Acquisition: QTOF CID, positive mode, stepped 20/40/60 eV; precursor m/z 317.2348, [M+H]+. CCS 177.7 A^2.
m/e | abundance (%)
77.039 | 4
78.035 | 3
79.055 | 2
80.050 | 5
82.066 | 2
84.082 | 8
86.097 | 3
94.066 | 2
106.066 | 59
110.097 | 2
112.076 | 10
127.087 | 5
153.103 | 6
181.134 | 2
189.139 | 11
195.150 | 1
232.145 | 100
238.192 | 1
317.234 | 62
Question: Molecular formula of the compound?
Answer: C18H28N4O
Question: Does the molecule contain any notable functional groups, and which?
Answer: tertiary amine; urea; pyridine; piperidine
Question: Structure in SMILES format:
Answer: C=C(C)CN(C)C(=O)NC1CCN(C(C)c2ccncc2)CC1
